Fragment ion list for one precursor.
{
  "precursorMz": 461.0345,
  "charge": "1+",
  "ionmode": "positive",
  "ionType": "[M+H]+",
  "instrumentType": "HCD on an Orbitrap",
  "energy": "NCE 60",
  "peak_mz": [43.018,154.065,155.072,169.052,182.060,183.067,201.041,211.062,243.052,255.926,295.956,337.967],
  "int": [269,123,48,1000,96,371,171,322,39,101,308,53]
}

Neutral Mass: 460.0284
Precursor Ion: C20H18IN2O3+
Fragments: 211.062 C13H9NO2+, 183.067 C12H9NO+, 169.052 C11H7NO+
Formula: C20H17IN2O3
Rdbe: 13
Groups: lactam, methoxy, aniline nitrogen, benzene ring, furan
Smiles: COc1ccc(N2C(=O)c3cc(I)ccc3NC2c2ccc(C)o2)cc1
